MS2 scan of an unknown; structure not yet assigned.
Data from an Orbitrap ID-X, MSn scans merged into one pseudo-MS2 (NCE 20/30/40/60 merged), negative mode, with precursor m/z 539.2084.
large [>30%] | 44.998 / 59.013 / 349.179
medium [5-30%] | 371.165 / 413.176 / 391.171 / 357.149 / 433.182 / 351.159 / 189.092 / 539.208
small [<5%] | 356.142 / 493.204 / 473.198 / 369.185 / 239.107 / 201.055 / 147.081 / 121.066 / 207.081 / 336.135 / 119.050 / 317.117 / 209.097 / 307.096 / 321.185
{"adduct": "[M+HCOO]-", "formula": "C26H32F2O7", "smiles": "CC(=O)OCC(=O)C1(OC(C)=O)C(C)CC2C3CC(F)C4=CC(=O)C=CC4(C)C3(F)C(O)CC21C", "name": "Diflorasone diacetate"}
